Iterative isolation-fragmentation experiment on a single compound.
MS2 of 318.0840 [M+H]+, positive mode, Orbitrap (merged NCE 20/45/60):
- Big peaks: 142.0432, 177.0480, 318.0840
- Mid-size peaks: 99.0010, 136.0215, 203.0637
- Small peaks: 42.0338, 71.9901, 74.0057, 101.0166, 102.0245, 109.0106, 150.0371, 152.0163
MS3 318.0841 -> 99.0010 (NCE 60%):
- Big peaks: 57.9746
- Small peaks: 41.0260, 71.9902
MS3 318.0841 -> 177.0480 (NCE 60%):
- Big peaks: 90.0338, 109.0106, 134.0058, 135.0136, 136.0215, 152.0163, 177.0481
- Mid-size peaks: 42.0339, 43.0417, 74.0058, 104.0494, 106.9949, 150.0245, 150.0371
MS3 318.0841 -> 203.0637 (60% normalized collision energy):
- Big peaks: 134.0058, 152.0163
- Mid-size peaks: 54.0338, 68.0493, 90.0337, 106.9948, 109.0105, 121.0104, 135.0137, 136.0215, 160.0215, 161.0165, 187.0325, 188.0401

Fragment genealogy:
C14H16N5S2+ -(C11H13N3S)-> C3H3N2S+
C14H16N5S2+ -(C5H7N3S)-> C9H9N2S+
C14H16N5S2+ -(C3H5N3S)-> C11H11N2S+
{"formula": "C14H15N5S2", "smiles": "Cc1nnc(N2CCN(c3nsc4ccccc34)CC2)s1"}
